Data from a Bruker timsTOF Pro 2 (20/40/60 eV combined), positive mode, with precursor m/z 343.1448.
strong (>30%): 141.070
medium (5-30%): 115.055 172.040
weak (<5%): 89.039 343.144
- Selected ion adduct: [M+H]+
- What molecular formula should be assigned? C22H18N2O2
- Give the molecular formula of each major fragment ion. 172.040 C10H6NO2+; 141.070 C11H9+
- Hydrogen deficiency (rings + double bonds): 15
- Key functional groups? amide, benzene ring
- SMILES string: CN(Cc1cccc2ccccc12)C(=O)c1ccc(-c2cnco2)cc1
- State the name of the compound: N-methyl-N-[(naphthalen-1-yl)methyl]-4-(1,3-oxazol-5-yl)benzamide
